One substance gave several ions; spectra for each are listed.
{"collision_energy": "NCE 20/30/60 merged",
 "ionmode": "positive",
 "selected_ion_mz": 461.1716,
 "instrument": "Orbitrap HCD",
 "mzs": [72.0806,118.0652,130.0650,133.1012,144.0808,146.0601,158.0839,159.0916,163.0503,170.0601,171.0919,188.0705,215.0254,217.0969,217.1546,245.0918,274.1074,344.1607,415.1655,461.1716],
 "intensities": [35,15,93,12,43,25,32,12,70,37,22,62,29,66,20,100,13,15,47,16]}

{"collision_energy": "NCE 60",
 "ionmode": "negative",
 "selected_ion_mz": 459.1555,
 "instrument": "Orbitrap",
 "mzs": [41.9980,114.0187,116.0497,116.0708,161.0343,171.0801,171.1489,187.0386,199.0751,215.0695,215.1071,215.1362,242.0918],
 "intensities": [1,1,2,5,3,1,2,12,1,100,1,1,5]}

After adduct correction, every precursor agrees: 460.1643 from 461.1716 as [M+H]+, 460.1628 from 459.1555 as [M-H]-.
Question: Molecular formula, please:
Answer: C26H24N2O6
Question: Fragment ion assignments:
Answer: from the [M-H]- precursor, 215.0695 C13H11O3-; 187.0386 C11H7O3-
Question: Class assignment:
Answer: Carboxylic acids and derivatives
Question: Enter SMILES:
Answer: O=C(COc1ccc2c3c(c(=O)oc2c1)CCCC3)NC(Cc1c[nH]c2ccccc12)C(=O)O
Question: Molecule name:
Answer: N-{[(6-oxo-7,8,9,10-tetrahydro-6H-benzo[c]chromen-3-yl)oxy]acetyl}-L-tryptophan
